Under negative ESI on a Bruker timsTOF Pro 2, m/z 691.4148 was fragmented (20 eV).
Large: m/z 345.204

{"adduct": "[2M-H]-", "neutral_mass": "346.2117", "formula": "C17H26N6O2"}
